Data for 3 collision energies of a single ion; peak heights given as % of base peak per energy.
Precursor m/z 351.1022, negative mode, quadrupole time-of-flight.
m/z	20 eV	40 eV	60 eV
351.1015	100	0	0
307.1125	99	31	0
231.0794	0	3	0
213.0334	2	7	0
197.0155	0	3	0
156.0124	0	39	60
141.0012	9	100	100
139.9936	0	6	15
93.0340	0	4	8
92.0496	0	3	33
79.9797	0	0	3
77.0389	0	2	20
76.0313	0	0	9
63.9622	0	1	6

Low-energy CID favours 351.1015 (C16H19N2O5S-), whereas high-energy CID favours 141.0012 (C6H5O2S-).
What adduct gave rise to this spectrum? [M-H]-. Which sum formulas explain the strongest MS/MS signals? 307.1125 C15H19N2O3S-, 156.0124 C6H6NO2S-, 141.0012 C6H5O2S-, 139.9936 C6H4O2S-, 92.0496 C6H6N-, 77.0389 C6H5-. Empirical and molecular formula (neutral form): C16H20N2O5S. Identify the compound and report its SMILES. O=C(O)c1ccc(S(=O)(=O)NCC(=O)N2CC3CCCC3C2)cc1.
